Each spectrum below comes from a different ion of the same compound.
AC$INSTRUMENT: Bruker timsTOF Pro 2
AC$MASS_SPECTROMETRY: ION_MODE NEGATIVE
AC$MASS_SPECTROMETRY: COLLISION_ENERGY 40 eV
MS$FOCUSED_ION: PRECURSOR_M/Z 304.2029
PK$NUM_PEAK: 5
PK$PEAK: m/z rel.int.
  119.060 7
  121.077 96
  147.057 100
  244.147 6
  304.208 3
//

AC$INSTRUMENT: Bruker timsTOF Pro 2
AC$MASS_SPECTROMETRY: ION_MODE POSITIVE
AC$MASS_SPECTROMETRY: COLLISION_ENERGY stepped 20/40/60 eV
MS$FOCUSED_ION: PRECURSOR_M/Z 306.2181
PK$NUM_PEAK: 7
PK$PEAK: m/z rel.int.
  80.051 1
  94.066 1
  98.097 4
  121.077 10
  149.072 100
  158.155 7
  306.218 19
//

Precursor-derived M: 305.2102 from 304.2029 as [M-H]-, 305.2108 from 306.2181 as [M+H]+.
Formula: C17H27N3O2
Fragments: from the [M+H]+ precursor, 158.155 C9H20NO+; 149.072 C8H9N2O+; 121.077 C7H9N2+; 98.097 C6H12N+
Smiles: CCCOC1CCCN(C(=O)Nc2ccc(C)nc2C)CC1
Name: N-(2,6-dimethylpyridin-3-yl)-4-propoxyazepane-1-carboxamide
